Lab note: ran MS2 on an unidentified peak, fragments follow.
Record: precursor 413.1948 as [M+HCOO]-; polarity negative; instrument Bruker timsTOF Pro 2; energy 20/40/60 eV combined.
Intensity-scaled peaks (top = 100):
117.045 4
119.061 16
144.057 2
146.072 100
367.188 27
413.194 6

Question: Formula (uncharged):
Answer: C19H24N6O2
Question: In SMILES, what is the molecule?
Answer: CC(C)n1cc(C2OCCC2NC(=O)NCc2ccc3cncn3c2)cn1
